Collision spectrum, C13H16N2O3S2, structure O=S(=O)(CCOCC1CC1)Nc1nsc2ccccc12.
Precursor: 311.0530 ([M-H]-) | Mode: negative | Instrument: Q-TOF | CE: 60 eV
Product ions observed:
strong (>30%): 102.035 148.010 [C7H4N2S-]
medium (5-30%): 117.047 149.018 [C7H5N2S-] 121.000 115.031 134.007 [C7H4NS-] 147.002 [C7H3N2S-]
Collision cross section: 171.9
